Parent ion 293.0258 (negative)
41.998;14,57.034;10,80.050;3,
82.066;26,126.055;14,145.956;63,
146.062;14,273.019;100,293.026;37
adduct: [M-H]-
neutral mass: 294.0338
formula: C11H13Cl2FN2O2
fragments: 273.019 C11H11Cl2N2O2-, 145.956 C5H2Cl2N-, 126.055 C6H8NO2-, 82.066 C5H8N-, 41.998 CNO-
neutral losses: FH (hydrogen fluoride) to 273.019
rdbe: 5
groups: amide; alcohol; pyridine; aryl chloride
smiles: CC(C)(O)C(F)CNC(=O)c1cnc(Cl)cc1Cl
name: (R)-4,6-DICHLORO-N-(2-FLUORO-3-HYDROXY-3-METHYLBUTYL)NICOTINAMIDE
instrument: Orbitrap ID-X
collision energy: NCE 20
